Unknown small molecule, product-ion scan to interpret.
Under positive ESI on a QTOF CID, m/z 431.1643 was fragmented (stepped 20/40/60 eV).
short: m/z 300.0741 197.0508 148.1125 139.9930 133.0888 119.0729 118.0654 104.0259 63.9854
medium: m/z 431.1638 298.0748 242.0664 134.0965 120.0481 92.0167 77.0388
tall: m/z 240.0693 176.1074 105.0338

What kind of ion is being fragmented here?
[M+H]+
Determine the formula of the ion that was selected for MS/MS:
C22H27N2O5S+
Calculated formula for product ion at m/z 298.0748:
C13H16NO5S+
To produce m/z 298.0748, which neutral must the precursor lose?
C9H11N
Motif-indicating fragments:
105.0338 = benzoyl, 77.0388 = phenyl
So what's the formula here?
C22H26N2O5S
Substructure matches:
ester; amide; sulfonamide; benzene ring
Structural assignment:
CCN(CC)S(=O)(=O)c1ccc(C(=O)OCC(=O)N2c3ccccc3CC2C)cc1
